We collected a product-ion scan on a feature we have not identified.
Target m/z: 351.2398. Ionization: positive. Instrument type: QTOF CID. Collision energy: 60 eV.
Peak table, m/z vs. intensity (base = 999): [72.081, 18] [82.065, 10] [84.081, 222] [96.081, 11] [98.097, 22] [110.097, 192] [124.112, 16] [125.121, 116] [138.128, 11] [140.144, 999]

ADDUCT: [M+H]+
NEUTRAL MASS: 350.2318
PRECURSOR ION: C18H31N4O3+
FRAGMENTS: 140.144 C9H18N+, 125.121 C8H15N+, 110.097 C7H12N+, 84.081 C5H10N+
DIAGNOSTIC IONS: 84.081 = tetrahydropyridinium (piperidine type)
FORMULA: C18H30N4O3
RDBE: 6
GROUPS: amide; methoxy; tertiary amine; piperidine; pyrrolidine
SMILES: C1CCCN(C(C(=O)N2CC(OC)CC2c2nnc(C)o2)C(C)C)C1
